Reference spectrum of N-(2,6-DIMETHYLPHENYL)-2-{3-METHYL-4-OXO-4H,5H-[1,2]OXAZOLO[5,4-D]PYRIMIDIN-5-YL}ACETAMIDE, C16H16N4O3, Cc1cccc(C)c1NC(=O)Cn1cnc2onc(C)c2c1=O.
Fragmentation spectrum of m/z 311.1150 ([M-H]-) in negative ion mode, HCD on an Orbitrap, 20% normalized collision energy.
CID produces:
strong (>30%): 311.116 [C16H15N4O3-] 164.047 [C7H6N3O2-] 150.031 [C6H4N3O2-]
medium (5-30%): 149.023 [C6H3N3O2-] 123.020
weak (<5%): 182.058
